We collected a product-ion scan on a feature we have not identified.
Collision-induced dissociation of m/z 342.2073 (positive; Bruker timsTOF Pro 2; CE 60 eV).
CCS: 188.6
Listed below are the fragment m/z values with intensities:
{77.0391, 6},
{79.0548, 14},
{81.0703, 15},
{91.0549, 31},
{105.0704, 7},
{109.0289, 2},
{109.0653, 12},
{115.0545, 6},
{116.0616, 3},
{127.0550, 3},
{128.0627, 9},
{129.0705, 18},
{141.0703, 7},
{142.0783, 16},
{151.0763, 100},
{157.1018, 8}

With [M+H]+ as the ion type, we get M = 342.2073 - 1.0073 = 341.2000.
Candidates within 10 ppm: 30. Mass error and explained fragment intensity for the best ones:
C18H28FNO4 -0.6 ppm, 72%
C14H27N7OS +0.7 ppm, 94%
C21H27NO3 +2.7 ppm, 99%
C15H28N5O2P +5.7 ppm, 95%
C14H24FN7O2 +7.2 ppm, 95%
With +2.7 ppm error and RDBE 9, C21H27NO3 fits the fragments better than the alternatives.
Annotated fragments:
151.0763 C9H11O2+, loss of C12H17NO
142.0783 C11H10+, loss of C10H18NO3
129.0705 C10H9+, loss of C11H19NO3
109.0653 C7H9O+, loss of C14H19NO2
91.0549 C7H7+, loss of C14H21NO3
81.0703 C6H9+, loss of C15H19NO3
79.0548 C6H7+, loss of C15H21NO3
Putative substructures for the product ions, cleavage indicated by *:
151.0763 *C(=O)c1cc(C(C)C)oc1C
142.0783 *C1(*)C2C3CC4C5C3CC2C5C41
129.0705 *C1C2CC3C(*)C4C1CC2C34
Annotation: Cc1oc(C(C)C)cc1C(=O)NCC1(O)C2C3CC4C5C3CC2C5C41, C21H27NO3
